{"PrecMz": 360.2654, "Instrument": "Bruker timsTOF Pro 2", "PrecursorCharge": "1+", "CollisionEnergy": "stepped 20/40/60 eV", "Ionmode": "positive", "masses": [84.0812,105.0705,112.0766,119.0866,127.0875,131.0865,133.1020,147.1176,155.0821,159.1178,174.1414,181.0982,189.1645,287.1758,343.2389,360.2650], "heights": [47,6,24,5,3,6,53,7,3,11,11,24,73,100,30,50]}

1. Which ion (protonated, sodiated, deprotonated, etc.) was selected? [M+H]+
2. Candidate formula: C21H33N3O2
3. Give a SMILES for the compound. Cc1cc(C(C)(C)C)cc(C)c1CCNC(=O)C1CCN(C(N)=O)CC1
